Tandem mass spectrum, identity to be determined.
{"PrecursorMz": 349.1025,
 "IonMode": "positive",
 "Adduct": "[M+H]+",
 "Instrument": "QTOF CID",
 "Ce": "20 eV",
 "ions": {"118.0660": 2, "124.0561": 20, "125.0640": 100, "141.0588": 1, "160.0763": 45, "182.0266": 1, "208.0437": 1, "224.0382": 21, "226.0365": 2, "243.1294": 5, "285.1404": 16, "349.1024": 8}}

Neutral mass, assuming [M+H]+: 349.1025 - 1.0073 = 348.0952 Da.
Mass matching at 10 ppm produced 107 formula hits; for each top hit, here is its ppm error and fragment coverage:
C17H15ClF2N4 -0.3 ppm, 92%
C14H18F2N2O4S -0.9 ppm, 100%
C17H17FN2O3S +2.4 ppm, 100%
Coverage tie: C17H17FN2O3S and C14H18F2N2O4S. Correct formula C17H17FN2O3S, mass error +2.4 ppm, RDBE 10.
Going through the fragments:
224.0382 C10H10NO3S+, loss of C7H8FN
124.0561 C7H7FN+, loss of C10H11NO3S
Annotated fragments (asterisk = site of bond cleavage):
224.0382 *S(=O)(=O)c1ccc2c(c1)N(C(C)=O)CC2
124.0561 *Nc1ccc(F)cc1C
Note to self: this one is CC(=O)N1CCc2ccc(S(=O)(=O)Nc3ccc(F)cc3C)cc21, C17H17FN2O3S.
